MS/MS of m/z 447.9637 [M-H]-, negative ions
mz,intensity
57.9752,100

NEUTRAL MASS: 448.9705
FORMULA: C16H11ClF3N3OS3
FRAGMENTS: 57.9752 CNS-
CLASS: Thioethers / Aryl thioethers
SMILES: Cn1nc(C(F)(F)F)c(C=C2SC(=S)NC2=O)c1SCc1ccc(Cl)cc1
NAME: ADAMTS-5 inhibitor
INSTRUMENT: Orbitrap ID-X
COLLISION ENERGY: 60% (normalized)
